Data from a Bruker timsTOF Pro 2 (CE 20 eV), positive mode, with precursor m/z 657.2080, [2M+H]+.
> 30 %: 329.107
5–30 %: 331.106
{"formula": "C16H16N4O2S", "precursor_ion": "C32H33N8O4S2+", "rdbe": "11"}
